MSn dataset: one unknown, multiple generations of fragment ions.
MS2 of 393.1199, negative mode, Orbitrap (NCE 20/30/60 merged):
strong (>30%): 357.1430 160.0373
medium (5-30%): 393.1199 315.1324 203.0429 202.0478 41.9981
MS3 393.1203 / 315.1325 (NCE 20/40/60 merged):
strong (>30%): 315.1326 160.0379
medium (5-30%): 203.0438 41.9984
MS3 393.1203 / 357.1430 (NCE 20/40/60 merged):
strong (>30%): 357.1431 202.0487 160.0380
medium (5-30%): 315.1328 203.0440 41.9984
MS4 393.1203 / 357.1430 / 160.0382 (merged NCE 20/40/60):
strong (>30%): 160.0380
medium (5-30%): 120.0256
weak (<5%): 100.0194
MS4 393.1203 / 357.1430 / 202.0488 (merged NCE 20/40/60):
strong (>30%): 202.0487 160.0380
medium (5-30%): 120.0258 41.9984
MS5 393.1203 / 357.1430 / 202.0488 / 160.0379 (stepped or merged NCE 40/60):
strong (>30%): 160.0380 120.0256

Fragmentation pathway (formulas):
C17H21ClF3N2O3-, minus C2H3ClO gives C15H18F3N2O2-
C17H21ClF3N2O3-, minus ClH gives C17H20F3N2O3-, minus C10H15NO3 gives C7H5F3N-
C17H21ClF3N2O3-, minus ClH gives C17H20F3N2O3-, minus C8H13NO2 gives C9H7F3NO-, minus C2H2O gives C7H5F3N-
adduct	[M+Cl]-
formula	C17H21F3N2O3
smiles	CC(=O)Nc1cc(C(=O)NC2CCC(CO)CC2)cc(C(F)(F)F)c1
